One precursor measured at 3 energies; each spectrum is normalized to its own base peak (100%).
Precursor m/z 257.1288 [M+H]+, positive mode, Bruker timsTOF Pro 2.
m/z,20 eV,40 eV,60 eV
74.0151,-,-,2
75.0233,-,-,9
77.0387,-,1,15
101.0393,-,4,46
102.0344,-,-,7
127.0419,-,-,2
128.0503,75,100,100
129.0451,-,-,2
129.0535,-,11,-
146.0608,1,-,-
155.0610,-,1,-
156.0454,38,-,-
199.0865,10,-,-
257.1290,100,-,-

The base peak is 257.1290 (C15H17N2O2+) when the collision energy is low and 128.0503 (C9H6N+) when it is high.
- Major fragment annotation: 199.0865 C12H11N2O+, 156.0454 C10H6NO+, 128.0503 C9H6N+, 77.0387 C6H5+
- Proposed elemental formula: C15H16N2O2
- Candidate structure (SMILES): CC1COCCN1C(=O)c1nccc2ccccc12
- What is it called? 1-(3-methylmorpholine-4-carbonyl)isoquinoline
